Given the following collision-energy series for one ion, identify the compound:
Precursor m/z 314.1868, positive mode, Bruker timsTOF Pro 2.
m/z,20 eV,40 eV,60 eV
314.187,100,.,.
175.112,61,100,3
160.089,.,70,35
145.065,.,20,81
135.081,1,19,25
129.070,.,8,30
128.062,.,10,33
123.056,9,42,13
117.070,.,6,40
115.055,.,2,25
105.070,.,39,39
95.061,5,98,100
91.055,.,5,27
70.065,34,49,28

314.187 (C18H24N3O2+) is most intense at low collision energy but is overtaken by 95.061 (C5H7N2+) at high collision energy.
ADDUCT	[M+H]+
FRAGMENTS	175.112 C12H15O+; 160.089 C9H10N3+; 145.065 C10H9O+; 135.081 C9H11O+; 129.070 C10H9+; 128.062 C10H8+; 123.056 C6H7N2O+; 117.070 C9H9+
FORMULA	C18H23N3O2
SMILES	COc1ccc(C2CCCN2C(=O)Cc2cnn(C)c2)cc1C
